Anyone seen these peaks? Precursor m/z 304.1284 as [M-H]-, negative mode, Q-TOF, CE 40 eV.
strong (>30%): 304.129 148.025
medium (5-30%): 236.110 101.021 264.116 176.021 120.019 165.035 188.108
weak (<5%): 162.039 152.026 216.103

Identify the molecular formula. C13H18F3N3O2. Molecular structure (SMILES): C(F)(F)(F)c1n[nH]c(C)c1C(=O)N1CCOC(CCC)C1.
